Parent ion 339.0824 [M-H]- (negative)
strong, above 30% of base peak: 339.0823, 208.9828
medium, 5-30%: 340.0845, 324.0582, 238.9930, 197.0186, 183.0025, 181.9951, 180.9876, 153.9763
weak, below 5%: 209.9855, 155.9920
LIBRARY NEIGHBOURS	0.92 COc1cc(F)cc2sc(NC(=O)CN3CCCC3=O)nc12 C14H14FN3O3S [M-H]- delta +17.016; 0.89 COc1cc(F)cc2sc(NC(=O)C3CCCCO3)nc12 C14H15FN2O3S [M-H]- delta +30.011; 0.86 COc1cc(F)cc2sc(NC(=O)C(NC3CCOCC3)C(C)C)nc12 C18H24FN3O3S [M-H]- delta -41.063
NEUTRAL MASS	340.0893
FORMULA	C15H17FN2O4S
NEUTRAL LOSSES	CH3 (a methyl radical) to 324.0582
SMILES	C(OCC(=O)Nc1nc2c(OC)cc(F)cc2s1)C1CCOC1
INSTRUMENT	Bruker timsTOF Pro 2
COLLISION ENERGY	20/40/60 eV combined
CCS	180.6
